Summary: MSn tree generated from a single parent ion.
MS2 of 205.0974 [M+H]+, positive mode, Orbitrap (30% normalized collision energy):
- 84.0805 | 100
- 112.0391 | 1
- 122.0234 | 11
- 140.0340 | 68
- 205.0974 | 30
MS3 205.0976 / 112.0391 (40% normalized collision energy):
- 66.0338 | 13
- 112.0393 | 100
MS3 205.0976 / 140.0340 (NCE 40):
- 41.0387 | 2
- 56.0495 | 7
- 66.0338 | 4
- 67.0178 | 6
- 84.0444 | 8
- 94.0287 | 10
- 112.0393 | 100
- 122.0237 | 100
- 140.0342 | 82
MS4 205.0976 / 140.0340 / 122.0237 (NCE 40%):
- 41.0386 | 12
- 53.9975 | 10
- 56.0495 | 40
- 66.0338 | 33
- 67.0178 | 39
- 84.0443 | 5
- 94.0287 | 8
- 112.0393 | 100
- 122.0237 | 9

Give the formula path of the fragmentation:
C11H13N2O2+, minus C6H7N gives C5H6NO2+
Q: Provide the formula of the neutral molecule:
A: C11H12N2O2
Q: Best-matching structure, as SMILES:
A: O=C1c2cccnc2OCC2CCCN12
